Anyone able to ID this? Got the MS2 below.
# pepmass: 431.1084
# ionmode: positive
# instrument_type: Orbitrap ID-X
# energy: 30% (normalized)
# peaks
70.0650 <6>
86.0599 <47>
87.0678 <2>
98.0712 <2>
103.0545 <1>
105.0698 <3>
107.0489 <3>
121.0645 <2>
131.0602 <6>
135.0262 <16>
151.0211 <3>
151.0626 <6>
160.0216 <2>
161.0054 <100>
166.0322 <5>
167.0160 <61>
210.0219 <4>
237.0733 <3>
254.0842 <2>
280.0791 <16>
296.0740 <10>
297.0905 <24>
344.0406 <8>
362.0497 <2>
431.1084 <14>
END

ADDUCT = [M+H]+
FORMULA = C21H22N2O4S2
SMILES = O=C(NCCc1ccc(S(=O)(=O)N2CCOCC2)cc1)c1cc2ccccc2s1
